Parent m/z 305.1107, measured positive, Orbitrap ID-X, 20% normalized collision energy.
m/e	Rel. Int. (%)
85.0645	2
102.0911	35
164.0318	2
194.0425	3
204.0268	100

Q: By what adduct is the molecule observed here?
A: [M+H]+
Q: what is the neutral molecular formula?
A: C13H15F3N2O3
Q: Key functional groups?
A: amide, pyridine, trifluoromethyl
Q: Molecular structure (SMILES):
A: O=C(Cn1cccc(C(F)(F)F)c1=O)NCC1CCCO1
